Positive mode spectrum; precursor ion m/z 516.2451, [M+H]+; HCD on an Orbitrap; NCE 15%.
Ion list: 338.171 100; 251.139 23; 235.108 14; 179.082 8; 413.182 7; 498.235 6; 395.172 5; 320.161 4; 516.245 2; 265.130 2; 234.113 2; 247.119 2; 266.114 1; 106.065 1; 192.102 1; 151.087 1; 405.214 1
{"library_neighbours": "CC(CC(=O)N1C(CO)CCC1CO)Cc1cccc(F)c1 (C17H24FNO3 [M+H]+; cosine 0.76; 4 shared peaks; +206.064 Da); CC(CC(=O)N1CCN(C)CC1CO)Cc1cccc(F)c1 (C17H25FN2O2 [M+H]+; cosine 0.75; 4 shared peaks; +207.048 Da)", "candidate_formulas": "C21H38FNO12 (0.0 ppm), C23H41ClF2NO5P (-0.1 ppm), C25H33N5O7 (-0.3 ppm), C34H30FN3O (+1.0 ppm), C24H36F3N5S2 (+2.7 ppm); 123 CHNOPSFCl formulas within 5 ppm", "formula": "C25H33N5O7", "precursor_ion": "C25H34N5O7+", "fragments": "413.182 C21H25N4O5+; 338.171 C16H24N3O5+; 251.139 C13H19N2O3+; 235.108 C12H15N2O3+; 179.082 C9H11N2O2+", "class": "Organic acids and derivatives > Peptidomimetics > Hybrid peptides", "smiles": "CCC(NC(=O)CC(NC(=O)C(CO)NC(=O)C(CC)NC(=O)c1ccc[nH]1)c1ccccc1)C(=O)O", "name": "Asterinin D", "reported_from": "Aster tataricus"}
